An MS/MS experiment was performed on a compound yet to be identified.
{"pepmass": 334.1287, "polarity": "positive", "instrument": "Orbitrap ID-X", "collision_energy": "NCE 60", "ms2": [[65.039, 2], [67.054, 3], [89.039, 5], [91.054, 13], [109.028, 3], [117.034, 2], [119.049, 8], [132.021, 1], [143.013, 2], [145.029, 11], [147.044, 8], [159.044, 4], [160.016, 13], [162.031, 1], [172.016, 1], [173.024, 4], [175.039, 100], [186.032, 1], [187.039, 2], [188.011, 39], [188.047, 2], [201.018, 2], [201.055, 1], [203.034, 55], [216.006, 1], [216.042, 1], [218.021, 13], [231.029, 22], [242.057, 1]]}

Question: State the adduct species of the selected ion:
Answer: [M+NH4]+
Question: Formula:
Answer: C17H16O6
Question: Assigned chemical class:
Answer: Coumarins and derivatives / Furanocoumarins
Question: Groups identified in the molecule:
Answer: alcohol; methoxy; benzene ring; furan
Question: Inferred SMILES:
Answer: C=C(C)C(O)COc1c2ccoc2c(OC)c2oc(=O)ccc12
Question: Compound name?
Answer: Apaensin
Question: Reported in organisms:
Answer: Angelica dahurica
